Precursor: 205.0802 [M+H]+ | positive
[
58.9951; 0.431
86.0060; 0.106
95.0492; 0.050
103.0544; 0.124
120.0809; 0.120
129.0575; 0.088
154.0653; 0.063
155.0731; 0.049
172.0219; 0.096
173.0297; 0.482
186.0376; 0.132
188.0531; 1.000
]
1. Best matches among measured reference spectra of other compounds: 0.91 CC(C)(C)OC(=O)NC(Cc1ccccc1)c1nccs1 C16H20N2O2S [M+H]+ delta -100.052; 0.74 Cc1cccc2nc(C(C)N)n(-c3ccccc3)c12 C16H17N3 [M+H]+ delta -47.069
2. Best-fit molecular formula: C11H12N2S
3. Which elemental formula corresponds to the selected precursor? C11H13N2S+
4. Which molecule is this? (S)-2-phenyl-1-(thiazol-2-yl)ethanamine
5. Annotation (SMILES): NC(Cc1ccccc1)c1nccs1
6. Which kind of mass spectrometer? Orbitrap ID-X, MSn scans merged into one pseudo-MS2
7. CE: stepped or merged NCE 15/20/40/60
